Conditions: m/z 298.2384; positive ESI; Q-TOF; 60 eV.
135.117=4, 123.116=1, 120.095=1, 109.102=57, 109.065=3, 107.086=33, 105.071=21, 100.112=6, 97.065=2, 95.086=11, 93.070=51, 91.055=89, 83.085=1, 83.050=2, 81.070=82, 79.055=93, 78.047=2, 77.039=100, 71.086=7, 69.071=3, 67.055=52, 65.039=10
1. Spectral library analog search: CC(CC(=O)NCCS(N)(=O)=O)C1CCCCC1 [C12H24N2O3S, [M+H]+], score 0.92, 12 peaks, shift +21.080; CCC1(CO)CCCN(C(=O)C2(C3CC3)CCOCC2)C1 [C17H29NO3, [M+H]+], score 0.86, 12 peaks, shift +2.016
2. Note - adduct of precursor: [M+H]+
3. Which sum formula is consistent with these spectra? C17H31NO3
4. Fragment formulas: 109.102 C8H13+, 107.086 C8H11+, 93.070 C7H9+, 91.055 C7H7+, 81.070 C6H9+, 79.055 C6H7+, 77.039 C6H5+, 67.055 C5H7+
5. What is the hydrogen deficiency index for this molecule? 3
6. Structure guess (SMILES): C1CC2(CCOCC2)CCC1NCC(CC)(CC)C(=O)O
